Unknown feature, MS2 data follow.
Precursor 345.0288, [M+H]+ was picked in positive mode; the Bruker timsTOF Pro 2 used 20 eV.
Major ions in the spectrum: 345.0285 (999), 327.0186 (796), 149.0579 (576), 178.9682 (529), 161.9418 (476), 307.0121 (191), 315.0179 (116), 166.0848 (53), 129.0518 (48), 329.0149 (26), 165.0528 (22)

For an [M+H]+ ion, the uncharged species has mass 345.0288 - 1.0073 = 344.0215 Da.
Mass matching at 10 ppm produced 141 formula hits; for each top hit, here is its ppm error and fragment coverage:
C12H10F2N4O2S2 +0.6 ppm, 99%
C7H13F4N2O5PS -1.1 ppm, 99%
C11H12ClF3N2O3S +1.7 ppm, 99%
C10H12F3N2O4PS +2.3 ppm, 99%
C9H9ClN8O3S +2.4 ppm, 99%
C11H12ClF3N2O3S or C12H10F2N4O2S2? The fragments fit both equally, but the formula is C11H12ClF3N2O3S (+1.7 ppm, RDBE 5).
Fragment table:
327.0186 C11H11ClF3N2O2S+, loss of water (H2O)
315.0179 C10H11ClF3N2O2S+, loss of formaldehyde (CH2O)
166.0848 C7H11F3N+, loss of C4H2ClNO3S
149.0579 C7H8F3+, loss of C4H5ClN2O3S
Fragment-to-structure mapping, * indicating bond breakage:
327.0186 *c1nsc(C(=O)NC(CC2CCCO2)C(F)(F)F)c1Cl
315.0179 *CCC(*)CC(NC(=O)c1snc(O)c1Cl)C(F)(F)F
Solution: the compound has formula C11H12ClF3N2O3S and SMILES O=C(NC(CC1CCCO1)C(F)(F)F)c1snc(O)c1Cl.
